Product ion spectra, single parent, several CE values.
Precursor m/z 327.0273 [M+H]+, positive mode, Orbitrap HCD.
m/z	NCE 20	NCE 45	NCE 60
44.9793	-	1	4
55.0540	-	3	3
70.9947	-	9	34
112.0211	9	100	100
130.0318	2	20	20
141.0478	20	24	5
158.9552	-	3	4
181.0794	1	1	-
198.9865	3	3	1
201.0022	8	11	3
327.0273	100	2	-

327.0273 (C12H16BrN4S+) rules the low-energy spectrum, and 112.0211 (C5H6NS+) rules the high-energy one.
1. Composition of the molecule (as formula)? C12H15BrN4S
2. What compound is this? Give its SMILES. Cc1nc(CN2CC(Cn3cc(Br)cn3)C2)cs1
